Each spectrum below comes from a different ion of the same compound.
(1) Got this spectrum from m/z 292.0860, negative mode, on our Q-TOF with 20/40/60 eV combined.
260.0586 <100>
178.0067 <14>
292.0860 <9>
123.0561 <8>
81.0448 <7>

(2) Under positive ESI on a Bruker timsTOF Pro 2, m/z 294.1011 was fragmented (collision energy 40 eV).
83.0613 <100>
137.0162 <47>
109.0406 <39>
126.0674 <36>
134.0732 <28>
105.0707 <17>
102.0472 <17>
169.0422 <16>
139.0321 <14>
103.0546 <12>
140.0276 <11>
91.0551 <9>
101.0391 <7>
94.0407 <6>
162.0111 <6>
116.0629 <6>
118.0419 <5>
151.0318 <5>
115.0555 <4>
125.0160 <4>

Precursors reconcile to 293.0933 from 292.0860 as [M-H]-; 293.0938 from 294.1011 as [M+H]+.
Formula: C14H16ClN3O2
Fragments: from the [M-H]- precursor, 260.0586 C13H11ClN3O-, 178.0067 C9H5ClNO-, 123.0561 C6H7N2O-, 81.0448 C4H5N2-
Smiles: COCC(NC(=O)c1ccnn1C)c1ccc(Cl)cc1
